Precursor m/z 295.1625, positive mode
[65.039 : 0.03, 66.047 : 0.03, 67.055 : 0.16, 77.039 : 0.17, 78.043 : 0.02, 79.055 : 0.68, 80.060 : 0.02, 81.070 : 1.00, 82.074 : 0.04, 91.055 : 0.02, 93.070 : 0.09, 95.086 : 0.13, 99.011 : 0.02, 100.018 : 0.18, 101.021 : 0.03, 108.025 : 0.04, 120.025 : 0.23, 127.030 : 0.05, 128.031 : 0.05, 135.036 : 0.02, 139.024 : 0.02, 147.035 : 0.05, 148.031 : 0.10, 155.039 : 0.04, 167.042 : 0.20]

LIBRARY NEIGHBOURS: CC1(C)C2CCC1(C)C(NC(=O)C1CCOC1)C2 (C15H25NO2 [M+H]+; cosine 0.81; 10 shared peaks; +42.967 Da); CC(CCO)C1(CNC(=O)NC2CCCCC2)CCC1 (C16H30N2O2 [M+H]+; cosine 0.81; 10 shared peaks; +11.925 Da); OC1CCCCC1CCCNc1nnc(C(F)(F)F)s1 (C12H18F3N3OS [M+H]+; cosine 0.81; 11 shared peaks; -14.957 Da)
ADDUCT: [M+H]+
NEUTRAL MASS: 294.1544
FORMULA: C16H20F2N2O
GROUPS: alcohol, aniline nitrogen, nitrile, benzene ring, aryl fluoride
SMILES: N#Cc1cc(F)c(NCC2(CCO)CCCCC2)c(F)c1
INSTRUMENT: Bruker timsTOF Pro 2
COLLISION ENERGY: 60 eV
